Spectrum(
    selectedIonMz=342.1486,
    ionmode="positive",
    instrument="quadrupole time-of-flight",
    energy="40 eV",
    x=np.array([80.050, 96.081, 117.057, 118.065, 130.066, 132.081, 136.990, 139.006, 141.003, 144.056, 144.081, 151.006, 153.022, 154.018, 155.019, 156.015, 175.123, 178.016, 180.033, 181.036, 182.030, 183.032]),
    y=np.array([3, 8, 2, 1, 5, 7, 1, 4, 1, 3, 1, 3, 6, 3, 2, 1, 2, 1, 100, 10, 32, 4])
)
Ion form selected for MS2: [M+H]+
Which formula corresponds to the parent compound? C18H20ClN5
Structure, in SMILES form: CN(CC1CCN(C)C1c1cccnc1)c1ncc(C#N)cc1Cl
Which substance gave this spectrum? 5-chloro-6-[methyl({[(2R,3S)-1-methyl-2-(pyridin-3-yl)pyrrolidin-3-yl]methyl})amino]pyridine-3-carbonitrile
